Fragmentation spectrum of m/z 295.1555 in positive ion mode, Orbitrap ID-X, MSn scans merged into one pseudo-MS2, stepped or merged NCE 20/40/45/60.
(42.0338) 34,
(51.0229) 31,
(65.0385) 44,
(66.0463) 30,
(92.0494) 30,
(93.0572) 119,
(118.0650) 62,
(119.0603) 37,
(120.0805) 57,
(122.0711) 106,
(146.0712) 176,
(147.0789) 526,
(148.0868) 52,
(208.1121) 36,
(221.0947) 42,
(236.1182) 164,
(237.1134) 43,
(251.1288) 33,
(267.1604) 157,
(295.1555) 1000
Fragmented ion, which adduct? [M+H]+. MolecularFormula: C17H18N4O. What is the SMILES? c1ccc(N(C)C(=O)c2cc(C)nc3n[nH]c(C)c23)cc1C.
